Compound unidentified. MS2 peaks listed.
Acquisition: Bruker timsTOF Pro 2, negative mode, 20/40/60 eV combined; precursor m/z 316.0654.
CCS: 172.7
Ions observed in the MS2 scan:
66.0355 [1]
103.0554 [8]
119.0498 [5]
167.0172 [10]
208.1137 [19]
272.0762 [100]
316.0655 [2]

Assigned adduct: [M-H]-. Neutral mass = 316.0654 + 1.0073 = 317.0727 Da.
10 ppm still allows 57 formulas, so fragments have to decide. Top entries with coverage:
C9H15N7O2S2 -0.6 ppm, 87%
C14H9F2N5O2 +0.8 ppm, 87%
C16H15NO4S +1.6 ppm, 100%
C13H16FNO5S -2.0 ppm, 100%
Equal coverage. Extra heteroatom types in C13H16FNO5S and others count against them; C16H15NO4S stands (+1.6 ppm, RDBE 10).
Top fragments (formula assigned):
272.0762 C15H14NO2S-, loss of carbon dioxide (CO2)
167.0172 C8H7O2S-, loss of C8H7NO2
119.0498 C8H7O-, loss of C8H7NO3S
103.0554 C8H7-, loss of C8H7NO4S
Likely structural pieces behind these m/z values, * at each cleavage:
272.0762 *Cc1cccc(NS(=O)(=O)c2ccc(C=C)cc2)c1
167.0172 *S(=O)(=O)c1ccc(C=C)cc1
119.0498 *C(=O)Cc1cccc(*)c1
103.0554 *c1ccc(C=C)cc1
Taken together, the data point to c1cc(S(=O)(=O)Nc2cccc(CC(=O)O)c2)ccc1C=C (C16H15NO4S).
